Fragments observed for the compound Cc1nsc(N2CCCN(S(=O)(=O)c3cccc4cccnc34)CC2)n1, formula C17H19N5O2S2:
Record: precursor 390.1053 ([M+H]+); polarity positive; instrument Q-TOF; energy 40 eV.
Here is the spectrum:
83.073 [10]; 128.050 [100]; 142.044 [12]; 154.044 [19]; 156.060 [15]; 176.017 [9]; 192.012 [91]; 197.086 [13]; 221.039 [14]; 390.106 [54]
